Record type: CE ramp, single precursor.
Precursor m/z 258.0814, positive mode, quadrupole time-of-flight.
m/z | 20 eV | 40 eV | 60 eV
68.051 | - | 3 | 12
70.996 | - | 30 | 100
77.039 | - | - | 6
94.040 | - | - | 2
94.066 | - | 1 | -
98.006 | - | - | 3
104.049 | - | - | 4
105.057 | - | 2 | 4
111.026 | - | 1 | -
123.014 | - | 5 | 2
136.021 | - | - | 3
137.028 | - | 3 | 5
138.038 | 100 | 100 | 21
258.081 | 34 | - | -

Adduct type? [M+H]+
Formula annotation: C12H11N5S
Annotated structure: N#Cc1cncnc1NCc1csc(C2CC2)n1
